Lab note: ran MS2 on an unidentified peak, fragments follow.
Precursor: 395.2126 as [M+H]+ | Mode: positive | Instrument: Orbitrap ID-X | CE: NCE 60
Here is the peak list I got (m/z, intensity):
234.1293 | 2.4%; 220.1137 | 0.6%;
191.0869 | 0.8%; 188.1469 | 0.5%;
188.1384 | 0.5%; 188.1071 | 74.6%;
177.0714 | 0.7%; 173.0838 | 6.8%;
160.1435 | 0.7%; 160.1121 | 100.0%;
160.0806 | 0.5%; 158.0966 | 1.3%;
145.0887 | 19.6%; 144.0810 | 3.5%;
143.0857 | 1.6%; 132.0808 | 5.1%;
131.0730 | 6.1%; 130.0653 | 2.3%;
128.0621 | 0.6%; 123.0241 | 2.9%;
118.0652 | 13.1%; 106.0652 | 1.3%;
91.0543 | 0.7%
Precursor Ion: C24H28FN2O2+
Formula: C24H27FN2O2
Rdbe: 12
Smiles: CC1(C)C(=O)N(CCN2CCC(C(=O)c3ccc(F)cc3)CC2)c2ccccc21
